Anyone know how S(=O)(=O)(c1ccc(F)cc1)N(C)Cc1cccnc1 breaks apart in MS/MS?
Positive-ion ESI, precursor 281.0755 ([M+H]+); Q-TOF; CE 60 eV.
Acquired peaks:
'78.034': 41
'79.042': 387
'80.050': 437
'92.050': 138
'93.058': 764
'104.050': 48
'107.061': 999
'119.061': 28
'121.077': 643
CCS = 163.2
